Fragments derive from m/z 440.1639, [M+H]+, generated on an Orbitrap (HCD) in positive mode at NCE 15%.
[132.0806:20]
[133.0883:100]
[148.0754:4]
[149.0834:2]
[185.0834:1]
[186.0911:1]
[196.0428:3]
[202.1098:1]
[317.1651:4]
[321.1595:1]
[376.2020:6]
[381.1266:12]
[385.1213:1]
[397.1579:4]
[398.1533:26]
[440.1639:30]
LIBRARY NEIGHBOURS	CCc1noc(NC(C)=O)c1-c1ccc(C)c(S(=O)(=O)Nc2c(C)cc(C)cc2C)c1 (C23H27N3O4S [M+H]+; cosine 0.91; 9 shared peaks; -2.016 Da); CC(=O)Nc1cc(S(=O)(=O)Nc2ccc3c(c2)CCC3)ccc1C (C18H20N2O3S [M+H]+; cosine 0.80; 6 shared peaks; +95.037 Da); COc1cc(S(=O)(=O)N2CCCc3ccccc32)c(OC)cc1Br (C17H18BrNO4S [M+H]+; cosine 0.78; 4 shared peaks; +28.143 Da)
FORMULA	C23H25N3O4S
FRAGMENTS	398.1533 C21H24N3O3S+, 381.1266 C21H21N2O3S+, 133.0883 C9H11N+, 132.0806 C9H10N+
GROUPS	amide, aniline nitrogen, sulfonamide, benzene ring
SMILES	CCc1noc(NC(C)=O)c1-c1ccc(C)c(S(=O)(=O)N2CCCc3ccccc32)c1
NAME	N-{3-ETHYL-4-[4-METHYL-3-(1,2,3,4-TETRAHYDROQUINOLINE-1-SULFONYL)PHENYL]-1,2-OXAZOL-5-YL}ACETAMIDE
